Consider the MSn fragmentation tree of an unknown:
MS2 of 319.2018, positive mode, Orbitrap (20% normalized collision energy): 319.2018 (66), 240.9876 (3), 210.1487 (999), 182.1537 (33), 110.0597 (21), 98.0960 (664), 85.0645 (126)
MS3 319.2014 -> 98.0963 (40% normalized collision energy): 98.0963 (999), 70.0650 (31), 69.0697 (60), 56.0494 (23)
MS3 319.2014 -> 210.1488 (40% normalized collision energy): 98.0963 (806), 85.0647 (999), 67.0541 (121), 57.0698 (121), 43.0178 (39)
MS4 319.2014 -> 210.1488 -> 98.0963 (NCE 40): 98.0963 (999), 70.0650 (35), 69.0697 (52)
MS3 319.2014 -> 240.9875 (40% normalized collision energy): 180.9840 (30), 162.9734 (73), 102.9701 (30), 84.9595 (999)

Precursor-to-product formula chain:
C18H27N2O3+ -(C12H15NO3)-> C6H12N+
C18H27N2O3+ -(C6H7NO)-> C12H20NO2+ -(C6H8O2)-> C6H12N+
Q: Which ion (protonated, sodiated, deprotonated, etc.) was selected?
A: [M+H]+
Q: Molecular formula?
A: C18H26N2O3
Q: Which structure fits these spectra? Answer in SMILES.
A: Cc1cnccc1OCC1CCN(C(=O)C2CCCCO2)CC1
